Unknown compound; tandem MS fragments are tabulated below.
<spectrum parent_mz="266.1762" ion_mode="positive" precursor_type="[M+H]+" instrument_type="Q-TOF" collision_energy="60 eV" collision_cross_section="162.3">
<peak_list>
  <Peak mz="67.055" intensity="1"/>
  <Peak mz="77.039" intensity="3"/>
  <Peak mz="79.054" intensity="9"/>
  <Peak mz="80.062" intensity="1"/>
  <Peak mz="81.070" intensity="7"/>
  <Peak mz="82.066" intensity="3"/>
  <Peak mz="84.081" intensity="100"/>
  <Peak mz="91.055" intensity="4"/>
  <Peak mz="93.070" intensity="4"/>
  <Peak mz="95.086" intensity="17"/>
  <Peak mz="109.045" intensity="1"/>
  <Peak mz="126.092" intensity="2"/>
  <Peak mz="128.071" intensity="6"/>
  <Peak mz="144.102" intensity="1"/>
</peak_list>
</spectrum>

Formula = C15H23NO3
Smiles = C1(CC(=O)N2CCCCC2CC(=O)O)=CCCCC1
